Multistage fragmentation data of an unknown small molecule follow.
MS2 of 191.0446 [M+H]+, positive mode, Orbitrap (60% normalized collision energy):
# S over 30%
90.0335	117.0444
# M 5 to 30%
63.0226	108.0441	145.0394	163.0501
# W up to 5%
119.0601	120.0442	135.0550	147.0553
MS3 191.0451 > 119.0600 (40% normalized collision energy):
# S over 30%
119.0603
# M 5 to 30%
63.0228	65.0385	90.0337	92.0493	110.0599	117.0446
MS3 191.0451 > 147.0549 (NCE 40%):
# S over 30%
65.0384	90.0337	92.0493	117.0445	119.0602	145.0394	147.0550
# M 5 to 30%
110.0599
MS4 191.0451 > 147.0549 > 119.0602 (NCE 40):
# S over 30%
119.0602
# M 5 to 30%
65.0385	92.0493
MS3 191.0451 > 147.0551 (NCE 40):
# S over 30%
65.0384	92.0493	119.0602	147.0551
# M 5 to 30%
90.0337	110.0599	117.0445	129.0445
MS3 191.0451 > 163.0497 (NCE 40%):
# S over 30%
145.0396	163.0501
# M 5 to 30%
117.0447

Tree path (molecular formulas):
C9H7N2O3+ -(C2O3)-> C7H7N2+
C9H7N2O3+ -(CO2)-> C8H7N2O+ -(CO)-> C7H7N2+
C9H7N2O3+ -(CO)-> C8H7N2O2+
{"formula": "C9H6N2O3", "name": "5-oxo-5,6-dihydro-1,6-naphthyridine-2-carboxylic acid", "smiles": "O=C(O)c1ccc2c(=O)[nH]ccc2n1"}
